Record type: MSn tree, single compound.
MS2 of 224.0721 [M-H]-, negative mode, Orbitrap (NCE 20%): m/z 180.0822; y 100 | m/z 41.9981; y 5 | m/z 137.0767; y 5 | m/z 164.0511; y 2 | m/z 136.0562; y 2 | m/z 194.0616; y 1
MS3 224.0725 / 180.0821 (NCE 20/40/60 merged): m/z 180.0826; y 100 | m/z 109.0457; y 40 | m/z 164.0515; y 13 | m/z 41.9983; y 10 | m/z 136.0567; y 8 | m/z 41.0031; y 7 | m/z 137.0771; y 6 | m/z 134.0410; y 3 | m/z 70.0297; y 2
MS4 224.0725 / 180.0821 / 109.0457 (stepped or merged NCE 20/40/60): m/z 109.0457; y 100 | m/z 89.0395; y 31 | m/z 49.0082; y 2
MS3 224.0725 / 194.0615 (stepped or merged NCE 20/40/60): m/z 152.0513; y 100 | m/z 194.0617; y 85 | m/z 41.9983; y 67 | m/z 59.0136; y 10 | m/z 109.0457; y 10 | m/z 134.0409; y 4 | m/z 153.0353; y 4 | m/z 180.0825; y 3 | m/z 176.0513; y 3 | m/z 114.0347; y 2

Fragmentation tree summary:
C11H11FNO3-, minus CO2 gives C10H11FNO-, minus C3H5NO gives C7H6F-
C11H11FNO3-, minus CH2O gives C10H9FNO2-
- Composition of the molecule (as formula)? C11H12FNO3
- What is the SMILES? c1(C)cc(C(NC(C)=O)C(=O)O)ccc1F
- Identify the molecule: 2-acetamido-2-(4-fluoro-3-methylphenyl)acetic acid
